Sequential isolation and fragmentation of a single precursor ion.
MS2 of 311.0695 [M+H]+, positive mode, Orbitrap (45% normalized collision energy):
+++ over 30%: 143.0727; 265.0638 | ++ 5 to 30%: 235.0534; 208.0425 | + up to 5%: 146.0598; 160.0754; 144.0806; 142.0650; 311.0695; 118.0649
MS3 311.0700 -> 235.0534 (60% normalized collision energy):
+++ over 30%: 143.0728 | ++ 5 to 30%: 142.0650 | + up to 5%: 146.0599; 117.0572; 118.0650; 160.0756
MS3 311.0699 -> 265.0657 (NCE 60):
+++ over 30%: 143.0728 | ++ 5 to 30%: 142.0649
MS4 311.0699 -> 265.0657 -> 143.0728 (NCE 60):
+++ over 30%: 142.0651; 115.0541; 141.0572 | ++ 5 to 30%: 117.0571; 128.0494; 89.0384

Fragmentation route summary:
C13H15N2O5S+ -(C2H4O3)-> C11H11N2O2S+
C13H15N2O5S+ -(CH2O2)-> C12H13N2O3S+ -(C2H4NO3S)-> C10H9N+
1. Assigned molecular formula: C13H14N2O5S
2. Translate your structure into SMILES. Cc1ccc(S(=O)(=O)NCC(O)C(=O)O)c2cccnc12
3. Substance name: (2S)-2-hydroxy-3-(8-methylquinoline-5-sulfonamido)propanoic acid
